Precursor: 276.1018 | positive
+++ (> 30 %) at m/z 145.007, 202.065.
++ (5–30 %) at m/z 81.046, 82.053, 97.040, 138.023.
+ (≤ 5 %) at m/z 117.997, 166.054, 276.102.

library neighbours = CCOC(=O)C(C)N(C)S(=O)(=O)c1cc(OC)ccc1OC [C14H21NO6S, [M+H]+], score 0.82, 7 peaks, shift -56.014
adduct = [M+H]+
formula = C10H17N3O4S
fragments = 202.065 C7H12N3O2S+, 145.007 C4H5N2O2S+, 138.023 C3H8NO3S+
rdbe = 4
smiles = CC(C(=O)OCC)N(C)S(=O)(=O)c1cnn(C)c1
name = ethyl 2-(N-methyl-1-methyl-1H-pyrazole-4-sulfonamido)propanoate
instrument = Bruker timsTOF Pro 2
collision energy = 20/40/60 eV combined
ccs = 164.0
